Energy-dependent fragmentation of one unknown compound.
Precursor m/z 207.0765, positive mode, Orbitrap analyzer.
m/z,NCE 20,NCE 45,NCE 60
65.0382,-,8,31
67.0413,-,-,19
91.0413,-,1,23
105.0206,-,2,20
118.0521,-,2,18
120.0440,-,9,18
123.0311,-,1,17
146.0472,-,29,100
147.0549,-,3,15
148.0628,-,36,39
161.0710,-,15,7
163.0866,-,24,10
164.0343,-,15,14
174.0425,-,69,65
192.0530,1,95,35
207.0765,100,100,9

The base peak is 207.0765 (C10H11N2O3+) when the collision energy is low and 146.0472 (C8H6N2O+) when it is high.
1. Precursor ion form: [M+H]+
2. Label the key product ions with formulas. 192.0530 C9H8N2O3+, 174.0425 C9H6N2O2+, 164.0343 C8H6NO3+, 163.0866 C9H11N2O+, 161.0710 C9H9N2O+, 148.0628 C8H8N2O+, 147.0549 C8H7N2O+, 146.0472 C8H6N2O+
3. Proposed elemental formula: C10H10N2O3
4. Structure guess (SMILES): CN(C)c1nc2cccc(C(=O)O)c2o1
